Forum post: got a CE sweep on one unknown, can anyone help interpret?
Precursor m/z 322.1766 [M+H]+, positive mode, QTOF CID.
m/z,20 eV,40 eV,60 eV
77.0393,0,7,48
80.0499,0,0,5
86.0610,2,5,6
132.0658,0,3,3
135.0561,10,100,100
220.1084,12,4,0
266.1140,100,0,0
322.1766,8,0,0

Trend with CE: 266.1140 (C12H16N3O4+) dominant early, 135.0561 (C7H7N2O+) dominant late.
Fragments: 266.1140 C12H16N3O4+, 220.1084 C11H14N3O2+, 135.0561 C7H7N2O+
Formula: C16H23N3O4
Smiles: CC(C)(C)n1nc(C(=O)N2CCOC(C(=O)O)C2)cc1C1CC1
